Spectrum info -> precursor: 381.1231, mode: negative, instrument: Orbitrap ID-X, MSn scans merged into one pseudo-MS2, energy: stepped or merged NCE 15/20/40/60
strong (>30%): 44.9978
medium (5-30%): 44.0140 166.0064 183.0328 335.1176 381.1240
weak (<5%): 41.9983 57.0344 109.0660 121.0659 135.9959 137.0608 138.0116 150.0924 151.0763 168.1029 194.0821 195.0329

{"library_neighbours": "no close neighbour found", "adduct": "[M+HCOO]-", "candidate_formulas": "C13H22FN2O5P (-0.4 ppm), C17H21ClN2O3 (+2.5 ppm), C15H17F5N2O (-3.6 ppm); 31 CHNOPSFCl formulas within 5 ppm", "formula": "C17H21ClN2O3", "smiles": "Cc1cc(C(O)CCNC(=O)NCc2ccc(Cl)cc2)c(C)o1"}
